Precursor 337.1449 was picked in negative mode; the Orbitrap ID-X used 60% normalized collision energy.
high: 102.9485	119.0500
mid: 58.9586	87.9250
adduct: [M-H]-
neutral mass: 338.1518
precursor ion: C21H21O4-
formula: C21H22O4
rdbe: 11
groups: ketone, phenol, methoxy, benzene ring, prenyl
smiles: COc1cc2c(cc1CC=C(C)C)C(=O)CC(c1ccc(O)cc1)O2
name: Bavachinin
